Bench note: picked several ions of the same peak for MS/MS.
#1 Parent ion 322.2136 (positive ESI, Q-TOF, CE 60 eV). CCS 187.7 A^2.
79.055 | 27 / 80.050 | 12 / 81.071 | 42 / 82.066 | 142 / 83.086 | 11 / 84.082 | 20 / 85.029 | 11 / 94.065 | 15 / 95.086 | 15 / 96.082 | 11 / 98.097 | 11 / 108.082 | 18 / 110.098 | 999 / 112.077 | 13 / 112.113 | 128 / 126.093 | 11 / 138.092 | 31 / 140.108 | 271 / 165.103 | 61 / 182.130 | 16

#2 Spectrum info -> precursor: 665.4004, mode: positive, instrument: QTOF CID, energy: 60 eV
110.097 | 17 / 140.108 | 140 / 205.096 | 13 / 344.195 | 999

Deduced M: 321.2063 from 322.2136 as [M+H]+; 321.2056 from 665.4004 as [2M+Na]+.
- From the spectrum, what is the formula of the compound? C17H27N3O3
- Which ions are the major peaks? from the [M+H]+ precursor, 165.103 C9H13N2O+, 140.108 C8H14NO+, 112.113 C7H14N+, 110.098 C7H12N+, 82.066 C5H8N+
- Give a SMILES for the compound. C1CCC(CCc2nc(C3CN4CCCCC4CO3)no2)OC1
